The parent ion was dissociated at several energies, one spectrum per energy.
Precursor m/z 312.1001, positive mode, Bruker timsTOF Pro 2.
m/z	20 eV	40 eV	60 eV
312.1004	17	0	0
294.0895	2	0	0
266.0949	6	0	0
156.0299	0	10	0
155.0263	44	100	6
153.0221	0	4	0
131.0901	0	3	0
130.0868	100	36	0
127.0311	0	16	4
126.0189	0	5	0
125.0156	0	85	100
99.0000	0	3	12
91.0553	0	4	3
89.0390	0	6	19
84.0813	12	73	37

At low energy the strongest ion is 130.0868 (C6H12NO2+), but at high energy 125.0156 (C7H6Cl+) outgrows it.
ADDUCT	[M+H]+
FRAGMENTS	155.0263 C8H8ClO+, 130.0868 C6H12NO2+, 127.0311 C7H8Cl+, 125.0156 C7H6Cl+, 99.0000 C5H4Cl+, 89.0390 C7H5+, 84.0813 C5H10N+
FORMULA	C15H18ClNO4
SMILES	COc1ccc(Cl)cc1CC(=O)N1CCCCC1C(=O)O
